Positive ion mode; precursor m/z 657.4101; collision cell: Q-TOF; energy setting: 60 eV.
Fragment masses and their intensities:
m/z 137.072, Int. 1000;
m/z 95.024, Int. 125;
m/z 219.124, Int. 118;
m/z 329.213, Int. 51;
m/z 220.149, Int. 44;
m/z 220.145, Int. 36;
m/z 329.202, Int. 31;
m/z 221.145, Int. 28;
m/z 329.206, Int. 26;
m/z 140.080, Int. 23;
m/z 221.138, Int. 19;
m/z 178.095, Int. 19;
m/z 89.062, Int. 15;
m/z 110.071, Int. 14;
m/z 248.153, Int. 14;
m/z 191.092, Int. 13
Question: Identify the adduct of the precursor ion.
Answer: [2M+H]+
Question: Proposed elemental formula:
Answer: C17H24N6O
Question: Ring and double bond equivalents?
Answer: 9
Question: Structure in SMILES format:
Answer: CC(C)n1cc(C(=O)N2CCC(N(C)c3cccnn3)CC2)cn1
